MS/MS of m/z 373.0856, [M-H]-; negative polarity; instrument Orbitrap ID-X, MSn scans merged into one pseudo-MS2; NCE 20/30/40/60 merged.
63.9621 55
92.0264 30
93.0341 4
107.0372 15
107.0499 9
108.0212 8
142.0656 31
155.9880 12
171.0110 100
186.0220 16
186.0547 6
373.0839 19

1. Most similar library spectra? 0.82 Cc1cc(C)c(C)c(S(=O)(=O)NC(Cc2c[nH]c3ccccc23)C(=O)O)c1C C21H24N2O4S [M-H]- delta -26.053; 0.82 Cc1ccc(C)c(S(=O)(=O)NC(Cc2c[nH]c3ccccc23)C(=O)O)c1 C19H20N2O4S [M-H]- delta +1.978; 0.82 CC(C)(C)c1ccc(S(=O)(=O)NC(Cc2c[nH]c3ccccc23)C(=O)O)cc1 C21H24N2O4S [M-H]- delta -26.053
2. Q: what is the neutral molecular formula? C18H18N2O5S
3. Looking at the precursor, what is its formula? C18H17N2O5S-
4. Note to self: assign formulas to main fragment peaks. 186.0220 C7H8NO3S-, 171.0110 C7H7O3S-, 142.0656 C10H8N-, 92.0264 C6H4O-, 63.9621 O2S-
5. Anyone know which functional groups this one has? carboxylic acid, methoxy, sulfonamide, benzene ring, indole
6. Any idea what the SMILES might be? COc1ccc(S(=O)(=O)NC(Cc2c[nH]c3ccccc23)C(=O)O)cc1
